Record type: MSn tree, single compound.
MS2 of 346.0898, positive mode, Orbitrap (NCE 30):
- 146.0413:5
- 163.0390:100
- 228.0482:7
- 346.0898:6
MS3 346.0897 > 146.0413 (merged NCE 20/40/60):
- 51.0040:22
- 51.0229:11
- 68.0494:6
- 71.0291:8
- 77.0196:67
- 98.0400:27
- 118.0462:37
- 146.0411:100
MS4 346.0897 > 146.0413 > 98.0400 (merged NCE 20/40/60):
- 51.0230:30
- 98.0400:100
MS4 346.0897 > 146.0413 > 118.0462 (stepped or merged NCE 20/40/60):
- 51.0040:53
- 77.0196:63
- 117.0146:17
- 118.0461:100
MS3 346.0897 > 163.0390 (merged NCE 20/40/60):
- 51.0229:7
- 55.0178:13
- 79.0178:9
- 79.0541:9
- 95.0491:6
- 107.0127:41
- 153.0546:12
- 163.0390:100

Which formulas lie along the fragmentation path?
C15H15F3NO5+ -(C9H9FO4)-> C6H6F2NO+ -(CHFO)-> C5H5FN+
C15H15F3NO5+ -(C9H9FO4)-> C6H6F2NO+ -(CO)-> C5H6F2N+
C15H15F3NO5+ -(C6H8F3NO2)-> C9H7O3+
{"adduct": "[M+H]+", "formula": "C15H14F3NO5", "smiles": "O=C(c1ccc2c(c1)OCCO2)N1CCC(C(=O)O)(C(F)(F)F)C1"}
